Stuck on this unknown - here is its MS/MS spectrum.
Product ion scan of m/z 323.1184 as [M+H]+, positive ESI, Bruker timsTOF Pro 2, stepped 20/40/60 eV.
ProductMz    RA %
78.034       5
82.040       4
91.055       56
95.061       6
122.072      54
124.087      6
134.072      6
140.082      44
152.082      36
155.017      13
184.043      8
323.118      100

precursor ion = C14H19N4O3S+
formula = C14H18N4O3S
rdbe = 8
smiles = Cc1ccccc1S(=O)(=O)NCC1CCOC1c1ncn[nH]1
name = 2-methyl-N-{[(2S,3S)-2-(1H-1,2,4-triazol-5-yl)oxolan-3-yl]methyl}benzene-1-sulfonamide
